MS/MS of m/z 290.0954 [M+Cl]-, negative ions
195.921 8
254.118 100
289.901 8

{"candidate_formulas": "C16H17NO2 (+0.3 ppm), C6H15F2N7O2 (+1.8 ppm), C8H21N3O4S (+2.8 ppm), C10H23Cl2N3 (-3.5 ppm), C11H18ClN5 (+3.6 ppm); 10 CHNOPSFCl formulas within 5 ppm", "formula": "C16H17NO2", "fragments": "254.118 C16H16NO2-", "smiles": "Cc1ccc(O)c(NC(=O)CCc2ccccc2)c1", "instrument": "Orbitrap ID-X", "collision_energy": "NCE 15%"}
